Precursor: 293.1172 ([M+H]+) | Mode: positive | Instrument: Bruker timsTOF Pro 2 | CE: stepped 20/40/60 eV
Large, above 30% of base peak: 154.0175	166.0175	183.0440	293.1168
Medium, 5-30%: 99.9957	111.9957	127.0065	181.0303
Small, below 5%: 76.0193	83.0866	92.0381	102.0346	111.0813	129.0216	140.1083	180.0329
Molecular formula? C14H17ClN4O. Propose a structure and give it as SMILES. C=C(C)CC(C)C(=O)NCc1nnc2ccc(Cl)cn12.
